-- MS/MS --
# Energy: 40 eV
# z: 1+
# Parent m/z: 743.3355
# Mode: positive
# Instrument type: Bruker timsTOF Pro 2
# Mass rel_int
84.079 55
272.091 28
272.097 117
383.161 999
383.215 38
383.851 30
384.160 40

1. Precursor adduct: [2M+Na]+
2. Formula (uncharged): C16H28N2O5S
3. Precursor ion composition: C32H56N4NaO10S2+
4. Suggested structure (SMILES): CCCCS(=O)(=O)N1CCC(C(=O)N2CCCCC2C(=O)O)CC1
5. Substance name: 1-[1-(butane-1-sulfonyl)piperidine-4-carbonyl]piperidine-2-carboxylic acid
